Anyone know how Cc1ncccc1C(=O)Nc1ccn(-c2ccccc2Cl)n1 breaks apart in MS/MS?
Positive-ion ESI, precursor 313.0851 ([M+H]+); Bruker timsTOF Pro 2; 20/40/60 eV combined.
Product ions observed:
92.0500 (30) (C6H6N+)
94.0656 (14) (C6H8N+)
120.0449 (20) (C7H6NO+)
194.0487 (11) (C9H9ClN3+)
220.0282 (9) (C10H7ClN3O+)
295.0753 (20) (C16H12ClN4+)
313.0862 (100) (C16H14ClN4O+)
